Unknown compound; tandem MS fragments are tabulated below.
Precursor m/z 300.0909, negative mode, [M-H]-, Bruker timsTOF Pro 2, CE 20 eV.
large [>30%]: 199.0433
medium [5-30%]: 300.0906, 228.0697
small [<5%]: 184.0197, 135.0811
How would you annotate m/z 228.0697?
C10H14NO3S-
Anyone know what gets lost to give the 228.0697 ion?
C3H4O2
Molecular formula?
C13H19NO5S
Substructures:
carboxylic acid; methoxy; sulfonamide; benzene ring
Compound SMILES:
COc1cc(C)c(S(=O)(=O)N(C)C(C)C(=O)O)cc1C
